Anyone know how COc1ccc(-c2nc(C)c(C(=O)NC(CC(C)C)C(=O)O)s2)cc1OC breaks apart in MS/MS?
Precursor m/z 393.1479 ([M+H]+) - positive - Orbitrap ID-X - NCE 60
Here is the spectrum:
181.032, 100%; 262.053, 16%; 164.070, 14%; 220.043, 11%; 234.059, 5%; 331.112, 4%; 192.048, 3%; 236.075, 3%; 70.995, 3%; 221.051, 3%; 246.022, 3%; 347.144, 2%; 98.989, 2%
